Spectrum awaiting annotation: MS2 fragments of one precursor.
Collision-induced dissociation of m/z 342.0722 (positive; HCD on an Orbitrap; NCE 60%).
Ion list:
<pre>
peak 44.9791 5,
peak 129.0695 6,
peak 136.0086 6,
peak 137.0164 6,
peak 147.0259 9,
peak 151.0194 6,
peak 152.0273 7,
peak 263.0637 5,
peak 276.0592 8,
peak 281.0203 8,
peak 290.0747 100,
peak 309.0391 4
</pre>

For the [M+H]+ case the neutral comes to 342.0722 - 1.0073 = 341.0649 Da.
5 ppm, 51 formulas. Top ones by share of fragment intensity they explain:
C15H17FNO3PS -0.5 ppm, 100%
C17H15N3OS2 -2.1 ppm, 100%
C11H14F3N3O4S -2.3 ppm, 100%
Candidate C17H15N3OS2 preferred (-2.1 ppm, RDBE 12); candidates such as C11H14F3N3O4S achieve the same coverage only with more heteroatom kinds.
The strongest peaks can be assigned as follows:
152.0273 C6H6N3S+, loss of C11H10OS
151.0194 C6H5N3S+, loss of C11H11OS
147.0259 C9H7S+, loss of C8H9N3OS
137.0164 C6H5N2S+, loss of C11H11NOS
136.0086 C6H4N2S+, loss of C11H12NOS
Match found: C17H15N3OS2 / CC(O)(CNc1nc2cnccc2s1)c1cc2ccccc2s1
